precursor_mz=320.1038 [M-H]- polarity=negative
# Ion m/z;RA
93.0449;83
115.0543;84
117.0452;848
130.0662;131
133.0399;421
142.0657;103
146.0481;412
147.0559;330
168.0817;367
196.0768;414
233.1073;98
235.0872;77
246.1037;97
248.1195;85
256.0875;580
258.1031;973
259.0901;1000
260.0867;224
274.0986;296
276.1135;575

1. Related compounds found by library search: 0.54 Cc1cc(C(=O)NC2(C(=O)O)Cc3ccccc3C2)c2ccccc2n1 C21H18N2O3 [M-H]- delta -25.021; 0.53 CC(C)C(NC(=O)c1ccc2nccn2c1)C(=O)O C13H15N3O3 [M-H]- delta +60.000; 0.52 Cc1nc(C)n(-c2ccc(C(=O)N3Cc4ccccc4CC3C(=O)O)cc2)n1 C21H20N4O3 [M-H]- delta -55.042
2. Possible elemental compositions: C18H15N3O3 (-0.8 ppm), C10H19N5O5S (+1.2 ppm), C14H19F3NO2P (+1.6 ppm), C11H20N3O6P (+6.6 ppm), C16H14F3N3O (+6.8 ppm); 52 CHNOPSFCl formulas within 10 ppm
3. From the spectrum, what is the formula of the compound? C18H15N3O3
4. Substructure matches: carboxylic acid; amide; benzene ring; pyridine; imidazole
5. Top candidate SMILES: O=C(O)C1Cc2ccccc2CN1C(=O)c1ccc2nccn2c1
6. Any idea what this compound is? 2-{imidazo[1,2-a]pyridine-6-carbonyl}-1,2,3,4-tetrahydroisoquinoline-3-carboxylic acid
7. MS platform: Bruker timsTOF Pro 2
8. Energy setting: 40 eV
9. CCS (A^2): 188.9
